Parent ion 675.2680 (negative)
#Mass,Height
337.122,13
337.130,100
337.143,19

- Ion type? [2M-H]-
- Neutral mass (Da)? 338.1379
- Write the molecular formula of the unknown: C18H18N4O3
- Product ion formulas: 337.130 C18H17N4O3-
- Which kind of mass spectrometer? Bruker timsTOF Pro 2
- CE: 20 eV
- CCS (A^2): 254.6
